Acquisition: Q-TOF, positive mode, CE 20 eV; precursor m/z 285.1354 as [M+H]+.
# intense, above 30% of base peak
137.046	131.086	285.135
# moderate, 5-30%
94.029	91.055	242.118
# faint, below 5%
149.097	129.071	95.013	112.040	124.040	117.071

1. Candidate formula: C15H16N4O2
2. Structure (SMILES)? OC(CCc1ccccc1)Cn1nnc(-c2ccco2)n1
